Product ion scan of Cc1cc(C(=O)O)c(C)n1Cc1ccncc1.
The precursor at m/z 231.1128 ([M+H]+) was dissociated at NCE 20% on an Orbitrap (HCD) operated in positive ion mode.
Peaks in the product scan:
strong (>30%): 231.1127
medium (5-30%): 93.0572 187.1229
